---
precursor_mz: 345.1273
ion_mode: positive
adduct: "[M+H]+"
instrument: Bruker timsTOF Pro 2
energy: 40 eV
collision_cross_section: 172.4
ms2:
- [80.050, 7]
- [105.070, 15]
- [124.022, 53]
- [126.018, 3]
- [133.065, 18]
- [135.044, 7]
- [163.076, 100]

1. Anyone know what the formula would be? C18H20N2O3S
2. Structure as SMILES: c1cc(CSCC(=O)NC(C)(C)c2ccc3c(c2)OCO3)ccn1
3. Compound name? N-[2-(1,3-dioxaindan-5-yl)propan-2-yl]-2-{[(pyridin-4-yl)methyl]sulfanyl}acetamide
